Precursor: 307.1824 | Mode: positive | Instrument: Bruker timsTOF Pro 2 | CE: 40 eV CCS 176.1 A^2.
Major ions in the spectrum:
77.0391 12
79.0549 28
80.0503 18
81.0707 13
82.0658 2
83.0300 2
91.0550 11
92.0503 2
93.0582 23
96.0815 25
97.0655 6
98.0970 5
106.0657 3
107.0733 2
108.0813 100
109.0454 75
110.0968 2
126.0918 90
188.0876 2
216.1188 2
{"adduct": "[M+H]+", "formula": "C17H23FN2O2", "smiles": "CCN(Cc1cccc(F)c1)C(=O)CN1CC(O)C2(CC2)C1"}
